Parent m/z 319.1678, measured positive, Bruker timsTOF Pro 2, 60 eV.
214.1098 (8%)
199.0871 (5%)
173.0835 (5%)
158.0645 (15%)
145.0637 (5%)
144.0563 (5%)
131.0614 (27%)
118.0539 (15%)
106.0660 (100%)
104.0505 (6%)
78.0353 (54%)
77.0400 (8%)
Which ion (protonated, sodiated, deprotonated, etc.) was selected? [M+H]+
Neutral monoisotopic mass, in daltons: 318.1593
Identify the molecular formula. C18H18N6
What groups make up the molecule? benzene ring, pyridine, pyrimidine
Putative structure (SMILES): Cc1nc2c3ccccc3nc(N(C)C(C)c3ccccn3)n2n1
